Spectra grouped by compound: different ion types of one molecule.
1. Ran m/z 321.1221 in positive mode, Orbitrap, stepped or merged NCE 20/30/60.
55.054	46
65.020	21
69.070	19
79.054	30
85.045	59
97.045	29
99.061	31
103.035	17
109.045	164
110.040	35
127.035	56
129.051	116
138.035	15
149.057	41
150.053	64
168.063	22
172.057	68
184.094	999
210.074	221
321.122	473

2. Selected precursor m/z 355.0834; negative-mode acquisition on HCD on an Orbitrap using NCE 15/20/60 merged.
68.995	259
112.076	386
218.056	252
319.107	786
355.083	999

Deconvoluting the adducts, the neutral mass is 320.1148 from 321.1221 as [M+H]+; 320.1140 from 355.0834 as [M+Cl]-.
FORMULA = C14H16F4N2O2
FRAGMENTS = from the [M+H]+ precursor, 210.074 C8H11F3NO2+; 184.094 C7H13F3NO+; 172.057 C8H8F2NO+; 129.051 C7H7F2+; 109.045 C7H6F+
SMILES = O=C(Nc1cccc(F)c1)N1CCC(C(O)C(F)(F)F)CC1
